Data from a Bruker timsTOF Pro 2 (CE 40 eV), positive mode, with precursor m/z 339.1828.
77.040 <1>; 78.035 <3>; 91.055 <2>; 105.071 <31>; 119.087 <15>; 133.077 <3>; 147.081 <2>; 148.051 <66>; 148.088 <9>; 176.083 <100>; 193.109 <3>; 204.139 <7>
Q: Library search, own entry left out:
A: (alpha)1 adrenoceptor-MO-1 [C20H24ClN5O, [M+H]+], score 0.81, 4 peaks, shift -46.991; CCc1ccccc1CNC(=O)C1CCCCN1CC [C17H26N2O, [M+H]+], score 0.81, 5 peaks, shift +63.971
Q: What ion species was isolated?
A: [M+H]+
Q: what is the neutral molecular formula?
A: C19H22N4O2
Q: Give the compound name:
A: 3-(4-methylphenyl)-N-(3-{3-oxo-2H,3H-[1,2,4]triazolo[4,3-a]pyridin-2-yl}propyl)propanamide
Q: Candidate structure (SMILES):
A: Cc1ccc(CCC(=O)NCCCn2nc3ccccn3c2=O)cc1
